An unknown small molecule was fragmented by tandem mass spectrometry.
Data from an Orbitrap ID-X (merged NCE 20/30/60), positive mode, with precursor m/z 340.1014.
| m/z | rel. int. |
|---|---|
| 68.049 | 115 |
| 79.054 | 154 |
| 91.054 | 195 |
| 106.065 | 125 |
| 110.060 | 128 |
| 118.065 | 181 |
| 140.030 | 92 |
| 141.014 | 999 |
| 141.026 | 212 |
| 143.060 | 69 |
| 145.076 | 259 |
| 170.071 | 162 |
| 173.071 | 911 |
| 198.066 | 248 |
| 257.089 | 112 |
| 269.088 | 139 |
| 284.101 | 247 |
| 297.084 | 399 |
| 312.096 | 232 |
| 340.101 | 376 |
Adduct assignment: [M+H]+. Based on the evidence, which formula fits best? C17H11F2N5O. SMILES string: Cc1ccc(-n2nnnc2-c2cnoc2-c2ccc(F)cc2F)cc1. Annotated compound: 5-[5-(2,4-difluorophenyl)-4-isoxazolyl]-1-(4-methylphenyl)-1H-tetraazole.
